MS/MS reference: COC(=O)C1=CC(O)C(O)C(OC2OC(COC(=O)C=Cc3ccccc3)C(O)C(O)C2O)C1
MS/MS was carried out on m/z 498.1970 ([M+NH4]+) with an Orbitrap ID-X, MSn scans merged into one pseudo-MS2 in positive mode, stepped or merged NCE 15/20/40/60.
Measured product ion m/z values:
mass  I(rel)
51.0230  13
53.0386  4
69.0334  5
77.0386  28
81.0334  5
85.0283  4
95.0492  25
97.0284  3
103.0542  70
109.0284  3
127.0390  3
131.0492  100
149.0598  21
275.0918  9
293.1023  60
